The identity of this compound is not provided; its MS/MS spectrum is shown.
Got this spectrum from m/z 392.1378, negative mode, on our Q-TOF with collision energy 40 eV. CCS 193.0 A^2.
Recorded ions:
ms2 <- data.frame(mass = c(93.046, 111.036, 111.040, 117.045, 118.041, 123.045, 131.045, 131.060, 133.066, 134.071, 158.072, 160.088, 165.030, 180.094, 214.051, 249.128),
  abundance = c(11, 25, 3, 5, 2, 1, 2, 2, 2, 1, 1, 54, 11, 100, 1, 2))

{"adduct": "[M+HCOO]-", "neutral_mass": "347.1394", "precursor_ion": "C17H19FN5O5-", "fragments": "180.094 C9H11FN3-; 160.088 C9H10N3-; 111.036 C5H4FN2-", "formula": "C16H18FN5O3", "rdbe": "10", "groups": "amide; aniline nitrogen; urea; pyridine; piperazine; furan; aryl fluoride", "name": "N-[(5-carbamoylfuran-2-yl)methyl]-4-(3-fluoropyridin-2-yl)piperazine-1-carboxamide", "smiles": "NC(=O)c1ccc(CNC(=O)N2CCN(c3ncccc3F)CC2)o1"}
